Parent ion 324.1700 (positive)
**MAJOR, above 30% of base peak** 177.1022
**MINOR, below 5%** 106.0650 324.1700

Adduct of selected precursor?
[M+H]+
Calculate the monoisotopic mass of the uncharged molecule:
323.1634
From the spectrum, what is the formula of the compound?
C19H21N3O2
Write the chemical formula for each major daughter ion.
177.1022 C10H13N2O+; 106.0650 C7H8N+
In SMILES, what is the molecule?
Cc1cc(C)cc(NC(=O)NC2CCN(c3ccccc3)C2=O)c1
Q: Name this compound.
1-(3,5-DIMETHYLPHENYL)-3-(2-OXO-1-PHENYLPYRROLIDIN-3-YL)UREA
Instrument:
Orbitrap ID-X
Collision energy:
15% (normalized)
